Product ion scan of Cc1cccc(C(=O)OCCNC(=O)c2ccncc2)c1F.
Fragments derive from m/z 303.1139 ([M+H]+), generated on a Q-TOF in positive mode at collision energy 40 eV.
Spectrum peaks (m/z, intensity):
78.034 | 17.0 C5H4N+
79.042 | 17.9 C5H5N+
80.049 | 6.5 C5H6N+
93.058 | 3.9
94.066 | 36.9
106.030 | 37.1
109.046 | 14.7 C7H6F+
121.077 | 92.4
123.056 | 2.9
137.041 | 100.0 C8H6FO+
149.072 | 22.7
181.066 | 13.9 C10H10FO2+
Collision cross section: 175.6
